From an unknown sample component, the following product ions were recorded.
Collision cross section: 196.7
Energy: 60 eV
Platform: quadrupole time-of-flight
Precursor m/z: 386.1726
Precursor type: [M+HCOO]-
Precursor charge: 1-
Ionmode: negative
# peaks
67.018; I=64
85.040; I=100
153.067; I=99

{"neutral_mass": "341.1739", "precursor_ion": "C20H24N3O5-", "fragments": "153.067 C7H9N2O2-; 85.040 C3H5N2O-; 67.018 C4H3O-", "formula": "C19H23N3O3", "rdbe": "10", "groups": "amide; urea; benzene ring; furan", "smiles": "O=C(NCCNC(=O)c1ccco1)NC(c1ccccc1)C1CCC1", "name": "N-[2-({[cyclobutyl(phenyl)methyl]carbamoyl}amino)ethyl]furan-2-carboxamide"}
